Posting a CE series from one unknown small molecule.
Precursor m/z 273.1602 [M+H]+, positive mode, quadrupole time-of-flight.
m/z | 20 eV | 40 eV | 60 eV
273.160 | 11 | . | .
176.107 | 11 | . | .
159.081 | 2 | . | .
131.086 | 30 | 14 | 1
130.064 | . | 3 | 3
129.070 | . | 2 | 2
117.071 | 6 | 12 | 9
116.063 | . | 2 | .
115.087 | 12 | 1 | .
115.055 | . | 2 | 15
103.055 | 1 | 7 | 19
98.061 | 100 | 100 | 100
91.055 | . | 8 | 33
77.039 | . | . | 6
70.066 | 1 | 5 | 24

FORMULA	C16H20N2O2
SMILES	C1(C(=O)NC2CC(=O)N(C)C2)(c2ccccc2)CCC1
